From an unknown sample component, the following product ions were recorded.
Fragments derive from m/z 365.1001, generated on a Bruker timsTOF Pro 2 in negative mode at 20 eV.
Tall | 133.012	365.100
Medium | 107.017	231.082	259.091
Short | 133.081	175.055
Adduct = [M-H]-
Formula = C17H22N2O3S2
Name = N-[1-(propane-1-sulfonyl)piperidin-4-yl]-1-benzothiophene-2-carboxamide
Smiles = CCCS(=O)(=O)N1CCC(NC(=O)c2cc3ccccc3s2)CC1
